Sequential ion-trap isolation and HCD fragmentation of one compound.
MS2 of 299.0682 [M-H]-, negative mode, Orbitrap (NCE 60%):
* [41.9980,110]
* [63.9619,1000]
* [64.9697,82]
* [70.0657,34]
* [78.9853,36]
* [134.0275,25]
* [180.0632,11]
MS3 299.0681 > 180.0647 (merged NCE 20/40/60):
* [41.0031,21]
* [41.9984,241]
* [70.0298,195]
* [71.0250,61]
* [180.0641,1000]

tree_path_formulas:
C10H14F3N2O3S- -(C3H5NO2S)-> C7H9F3NO-
{"formula": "C10H15F3N2O3S", "smiles": "O=C(NCC1(C(F)(F)F)CC1)N1CCS(=O)(=O)CC1"}
